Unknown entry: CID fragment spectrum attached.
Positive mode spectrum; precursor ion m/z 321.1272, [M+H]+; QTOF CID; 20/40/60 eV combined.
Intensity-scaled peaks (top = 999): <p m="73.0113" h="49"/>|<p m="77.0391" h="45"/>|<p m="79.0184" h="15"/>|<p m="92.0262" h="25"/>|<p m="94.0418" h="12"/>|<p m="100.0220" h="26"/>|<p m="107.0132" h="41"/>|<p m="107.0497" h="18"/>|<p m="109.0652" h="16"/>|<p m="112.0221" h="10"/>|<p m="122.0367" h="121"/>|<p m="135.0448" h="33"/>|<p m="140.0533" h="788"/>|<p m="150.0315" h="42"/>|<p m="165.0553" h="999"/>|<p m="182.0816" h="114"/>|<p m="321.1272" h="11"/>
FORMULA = C16H20N2O3S
GROUPS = amide, methoxy, benzene ring, thiazole
SMILES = COc1ccc(C(=O)NC(C)(C)c2ncc(C)s2)c(OC)c1
